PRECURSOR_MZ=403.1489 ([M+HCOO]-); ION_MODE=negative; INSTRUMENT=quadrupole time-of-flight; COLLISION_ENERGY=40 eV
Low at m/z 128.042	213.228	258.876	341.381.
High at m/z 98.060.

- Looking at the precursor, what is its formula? C18H22F3N2O5-
- Fragment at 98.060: C5H8NO-
- Molecular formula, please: C17H21F3N2O3
- Structure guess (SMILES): Cc1cccc2c1OCCC2NC(=O)N1CCOC(C(F)(F)F)C1C
